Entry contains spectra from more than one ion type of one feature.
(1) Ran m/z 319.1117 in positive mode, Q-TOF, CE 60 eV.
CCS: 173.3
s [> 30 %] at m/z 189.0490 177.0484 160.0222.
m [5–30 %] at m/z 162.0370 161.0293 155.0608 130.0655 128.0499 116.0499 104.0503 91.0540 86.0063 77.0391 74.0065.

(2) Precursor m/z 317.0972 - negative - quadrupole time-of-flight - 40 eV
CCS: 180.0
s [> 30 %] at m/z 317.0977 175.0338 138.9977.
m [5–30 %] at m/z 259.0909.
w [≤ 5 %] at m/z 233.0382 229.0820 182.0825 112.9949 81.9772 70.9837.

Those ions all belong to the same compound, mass 318.1044 from 319.1117 as [M+H]+, 318.1045 from 317.0972 as [M-H]-.
1. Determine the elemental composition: C16H18N2O3S
2. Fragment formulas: from the [M-H]- precursor, 259.0909 C14H15N2OS-, 229.0820 C13H13N2S-, 175.0338 C9H7N2S-, 138.9977 C5H3N2OS-
3. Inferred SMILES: c1(-c2ccccc2)cc(NC(=O)COCC2CCCO2)sn1
4. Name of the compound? 2-[(oxolan-2-yl)methoxy]-N-(3-phenyl-1,2-thiazol-5-yl)acetamide
